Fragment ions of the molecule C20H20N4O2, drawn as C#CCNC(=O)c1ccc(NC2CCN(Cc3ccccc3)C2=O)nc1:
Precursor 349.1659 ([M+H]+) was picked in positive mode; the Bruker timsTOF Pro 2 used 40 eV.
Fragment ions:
mass/charge int annotation
91.0546 100 C7H7+
120.0813 14 C8H10N+
147.0557 7 C8H7N2O+
161.0715 3 C9H9N2O+
176.0831 5 C9H10N3O+
202.0981 63 C11H12N3O+
204.0769 3 C10H10N3O2+
211.1231 4
214.0982 10 C12H12N3O+
230.0943 4 C12H12N3O2+
292.1458 3
349.1666 3 C20H21N4O2+
CCS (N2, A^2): 193.5
